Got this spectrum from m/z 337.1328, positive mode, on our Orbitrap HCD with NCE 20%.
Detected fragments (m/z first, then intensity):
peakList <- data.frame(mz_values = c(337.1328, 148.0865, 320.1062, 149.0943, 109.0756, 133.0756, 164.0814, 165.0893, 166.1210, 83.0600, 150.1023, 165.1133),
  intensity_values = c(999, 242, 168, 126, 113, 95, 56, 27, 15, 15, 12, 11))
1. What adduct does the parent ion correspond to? [M+H]+
2. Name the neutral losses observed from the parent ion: H3N (ammonia) to 320.1062
3. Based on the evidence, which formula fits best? C15H20N4O3S
4. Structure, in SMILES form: COc1cccc(S(=O)(=O)N2CC(N)C(c3cn(C)cn3)C2)c1
